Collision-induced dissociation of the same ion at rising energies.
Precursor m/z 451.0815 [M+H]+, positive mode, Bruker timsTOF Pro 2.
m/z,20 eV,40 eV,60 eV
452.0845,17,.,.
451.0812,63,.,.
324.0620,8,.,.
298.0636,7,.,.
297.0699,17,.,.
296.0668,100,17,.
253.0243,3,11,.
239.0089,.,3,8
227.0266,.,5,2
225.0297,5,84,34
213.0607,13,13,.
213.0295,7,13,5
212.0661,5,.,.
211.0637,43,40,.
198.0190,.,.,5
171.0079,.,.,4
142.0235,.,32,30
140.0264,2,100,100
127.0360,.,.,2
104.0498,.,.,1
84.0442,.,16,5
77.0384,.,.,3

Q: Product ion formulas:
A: 253.0243 C11H7F2N2OS+; 225.0297 C10H7F2N2S+; 213.0295 C9H7F2N2S+; 211.0637 C10H12ClN2O+; 140.0264 C7H7ClN+; 84.0442 C4H6NO+
Q: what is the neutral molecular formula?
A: C20H17ClF2N4O2S
Q: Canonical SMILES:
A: CN(CC(=O)Nc1nc(-c2ccc(F)c(F)c2)cs1)CC(=O)Nc1ccccc1Cl
